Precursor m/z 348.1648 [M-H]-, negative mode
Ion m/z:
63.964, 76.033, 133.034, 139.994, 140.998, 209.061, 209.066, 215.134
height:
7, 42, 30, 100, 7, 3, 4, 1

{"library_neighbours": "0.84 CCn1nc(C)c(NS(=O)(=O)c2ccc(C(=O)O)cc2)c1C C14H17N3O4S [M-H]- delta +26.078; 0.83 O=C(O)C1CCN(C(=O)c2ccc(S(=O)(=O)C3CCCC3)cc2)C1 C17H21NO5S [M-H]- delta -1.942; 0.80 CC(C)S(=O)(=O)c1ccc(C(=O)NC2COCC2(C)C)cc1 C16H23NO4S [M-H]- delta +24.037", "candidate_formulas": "C12H27N7OS2 (+0.6 ppm), C19H27NO3S (+2.6 ppm), C15H29ClN3O2P (+10.0 ppm); 38 CHNOPSFCl formulas within 10 ppm", "formula": "C19H27NO3S", "fragments": "209.066 C11H13O2S-; 139.994 C6H4O2S-; 133.034 C5H9O2S-; 76.033 C6H4-; 63.964 O2S-", "rdbe": "7", "smiles": "CC1(NC(=O)c2ccc(S(=O)(=O)C3CCCC3)cc2)CCCCC1", "instrument": "Bruker timsTOF Pro 2", "collision_energy": "60 eV", "ccs": "192.0"}
